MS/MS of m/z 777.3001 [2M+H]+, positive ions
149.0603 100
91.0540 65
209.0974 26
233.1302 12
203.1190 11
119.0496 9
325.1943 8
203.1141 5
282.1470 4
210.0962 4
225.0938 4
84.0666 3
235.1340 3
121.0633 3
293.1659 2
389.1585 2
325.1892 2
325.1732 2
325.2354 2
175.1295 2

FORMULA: C20H24N2O4S
FRAGMENTS: 203.1190 C12H15N2O+; 149.0603 C9H9O2+; 91.0540 C7H7+
DIAGNOSTIC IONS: 91.0540 = benzyl/tropylium
SMILES: COCc1cccc(C(=O)N2CCN(S(=O)(=O)Cc3ccccc3)CC2)c1
INSTRUMENT: Bruker timsTOF Pro 2
COLLISION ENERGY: 60 eV
CCS: 277.2
